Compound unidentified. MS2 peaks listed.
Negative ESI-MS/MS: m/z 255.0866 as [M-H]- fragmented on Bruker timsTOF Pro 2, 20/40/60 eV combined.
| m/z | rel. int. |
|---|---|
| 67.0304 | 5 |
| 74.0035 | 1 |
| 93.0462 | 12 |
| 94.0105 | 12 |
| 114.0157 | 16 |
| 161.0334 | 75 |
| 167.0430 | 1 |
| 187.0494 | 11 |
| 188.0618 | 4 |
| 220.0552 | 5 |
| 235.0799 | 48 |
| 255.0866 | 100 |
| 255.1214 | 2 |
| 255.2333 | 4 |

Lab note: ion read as [M-H]-, so M = 255.0866 + 1.0073 = 256.0939 Da.
Note: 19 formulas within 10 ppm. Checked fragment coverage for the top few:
C6H17FN6S2 -0.5 ppm, 82%
C11H11F3N4 +1.2 ppm, 100%
C8H12F4N4O -3.3 ppm, 82%
C8H18ClFN4S +5.5 ppm, 85%
Best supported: C11H11F3N4, mass error +1.2 ppm, RDBE 7.
Given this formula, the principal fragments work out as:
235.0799 C11H9F2N4-, loss of hydrogen fluoride (FH)
220.0552 C10H6F2N4-, loss of CH4F
187.0494 C8H6F3N2-, loss of C3H4N2
161.0334 C6H4F3N2-, loss of C5H6N2
93.0462 C5H5N2-, loss of C6H5F3N2
67.0304 C3H3N2-, loss of C8H7F3N2
We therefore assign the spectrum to CC(Nc1ccc(C(F)(F)F)cn1)c1cn[nH]c1, a compound of formula C11H11F3N4.
